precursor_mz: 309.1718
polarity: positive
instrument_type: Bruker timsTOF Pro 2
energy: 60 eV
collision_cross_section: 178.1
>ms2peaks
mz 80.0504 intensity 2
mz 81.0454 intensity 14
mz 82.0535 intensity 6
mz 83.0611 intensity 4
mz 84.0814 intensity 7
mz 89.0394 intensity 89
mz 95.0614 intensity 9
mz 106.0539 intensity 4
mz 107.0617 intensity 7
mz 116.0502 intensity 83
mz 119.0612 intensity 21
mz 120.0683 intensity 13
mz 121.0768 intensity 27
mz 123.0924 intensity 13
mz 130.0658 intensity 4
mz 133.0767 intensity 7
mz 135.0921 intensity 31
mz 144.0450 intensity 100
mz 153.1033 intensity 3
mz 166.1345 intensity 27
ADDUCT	[M+H]+
FORMULA	C18H20N4O
SMILES	C1CC(CN(C)C(=O)c2cc3ccccc3[nH]2)Cn2ccnc21
NAME	N-({5H,6H,7H,8H-imidazo[1,2-a]pyridin-6-yl}methyl)-N-methyl-1H-indole-2-carboxamide
